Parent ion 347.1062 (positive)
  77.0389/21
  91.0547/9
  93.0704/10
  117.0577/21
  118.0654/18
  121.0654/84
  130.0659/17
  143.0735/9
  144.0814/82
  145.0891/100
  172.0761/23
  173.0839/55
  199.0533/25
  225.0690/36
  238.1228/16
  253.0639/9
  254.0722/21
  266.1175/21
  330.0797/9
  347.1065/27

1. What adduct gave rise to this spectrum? [M+H]+
2. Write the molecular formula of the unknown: C17H18N2O4S
3. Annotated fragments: 225.0690 C10H13N2O2S+, 173.0839 C11H11NO+, 145.0891 C10H11N+, 144.0814 C10H10N+, 121.0654 C8H9O+
4. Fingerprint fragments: 77.0389 = phenyl
5. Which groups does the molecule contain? amide, sulfonamide, benzene ring
6. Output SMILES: CC(Oc1ccccc1)C(=O)N1CCc2ccc(S(N)(=O)=O)cc21
7. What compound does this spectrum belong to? 1-(2-phenoxypropanoyl)-2,3-dihydro-1H-indole-6-sulfonamide
8. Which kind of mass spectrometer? Bruker timsTOF Pro 2
9. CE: 20/40/60 eV combined
10. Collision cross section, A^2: 185.9
